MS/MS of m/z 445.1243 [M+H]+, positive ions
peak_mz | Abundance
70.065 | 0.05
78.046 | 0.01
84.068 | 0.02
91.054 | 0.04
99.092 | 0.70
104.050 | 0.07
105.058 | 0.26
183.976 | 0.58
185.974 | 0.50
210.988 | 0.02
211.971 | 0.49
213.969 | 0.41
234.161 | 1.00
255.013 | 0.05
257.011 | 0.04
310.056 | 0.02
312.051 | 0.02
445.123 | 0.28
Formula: C21H25BrN4O2
Precursor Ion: C21H26BrN4O2+
Fragments: 255.013 C10H12BrN2O+, 234.161 C13H20N3O+, 211.971 C8H7BrNO+, 183.976 C7H7BrN+, 105.058 C7H7N+, 104.050 C7H6N+, 99.092 C5H11N2+, 70.065 C4H8N+
Groups: amide; tertiary amine; benzene ring; pyridine; piperazine; aryl bromide
Smiles: Cc1ccc(Br)c(CC(=O)N2CCN(CC(=O)NCc3ccccc3)CC2)n1
Instrument: Bruker timsTOF Pro 2
Collision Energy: 20/40/60 eV combined
Ccs: 198.5
